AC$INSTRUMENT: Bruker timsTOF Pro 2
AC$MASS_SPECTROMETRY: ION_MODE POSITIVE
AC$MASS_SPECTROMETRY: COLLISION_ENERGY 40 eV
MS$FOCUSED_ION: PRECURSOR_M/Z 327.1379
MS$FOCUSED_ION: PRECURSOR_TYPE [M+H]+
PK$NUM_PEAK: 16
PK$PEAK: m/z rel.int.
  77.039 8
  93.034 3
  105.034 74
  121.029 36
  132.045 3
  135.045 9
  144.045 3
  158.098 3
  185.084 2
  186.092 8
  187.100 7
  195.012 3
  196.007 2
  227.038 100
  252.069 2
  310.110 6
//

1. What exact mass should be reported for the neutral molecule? 326.1300
2. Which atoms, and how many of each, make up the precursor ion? C15H23N2O4S+
3. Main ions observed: 310.110 C15H20NO4S+, 227.038 C10H11O4S+, 195.012 C9H7O3S+, 187.100 C12H13NO+, 186.092 C12H12NO+, 132.045 C8H6NO+, 105.034 C7H5O+, 77.039 C6H5+
4. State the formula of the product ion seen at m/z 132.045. C8H6NO+
5. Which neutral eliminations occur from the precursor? H3N (ammonia) to 310.110
6. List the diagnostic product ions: 105.034 = benzoyl, 77.039 = phenyl
7. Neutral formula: C15H22N2O4S
8. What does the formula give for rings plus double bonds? 6
9. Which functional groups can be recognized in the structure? amide; methoxy; primary amine; benzene ring; piperidine
10. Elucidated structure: COCCS(=O)(=O)c1ccc(C(=O)N2CCCC(N)C2)cc1
